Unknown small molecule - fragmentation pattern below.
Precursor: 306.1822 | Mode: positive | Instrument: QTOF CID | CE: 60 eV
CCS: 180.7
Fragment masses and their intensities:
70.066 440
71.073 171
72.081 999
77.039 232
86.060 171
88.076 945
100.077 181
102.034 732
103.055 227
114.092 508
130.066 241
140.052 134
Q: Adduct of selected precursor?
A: [M+H]+
Q: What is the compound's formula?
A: C16H23N3O3
Q: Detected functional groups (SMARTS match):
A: alcohol; secondary amine; tertiary amine; nitrile; benzene ring; morpholine
Q: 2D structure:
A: CN1CCOC(CNCC(O)COc2ccc(C#N)cc2)C1
